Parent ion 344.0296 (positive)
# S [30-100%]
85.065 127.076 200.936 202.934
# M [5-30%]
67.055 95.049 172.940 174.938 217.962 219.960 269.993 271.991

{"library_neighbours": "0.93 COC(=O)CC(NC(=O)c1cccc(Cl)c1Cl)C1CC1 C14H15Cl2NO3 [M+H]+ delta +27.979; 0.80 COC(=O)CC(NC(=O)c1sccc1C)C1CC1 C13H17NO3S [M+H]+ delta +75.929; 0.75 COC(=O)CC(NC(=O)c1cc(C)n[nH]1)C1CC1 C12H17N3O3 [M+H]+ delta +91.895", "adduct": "[M+H]+", "formula": "C14H15BrFNO3", "fragments": "217.962 C7H6BrFNO+, 200.936 C7H3BrFO+, 127.076 C7H11O2+, 95.049 C6H7O+, 85.065 C5H9O+", "name": "methyl 3-[(2-bromo-5-fluorophenyl)formamido]-3-cyclopropylpropanoate", "smiles": "COC(=O)CC(NC(=O)c1cc(F)ccc1Br)C1CC1", "instrument": "Bruker timsTOF Pro 2", "collision_energy": "stepped 20/40/60 eV", "ccs": "163.2"}
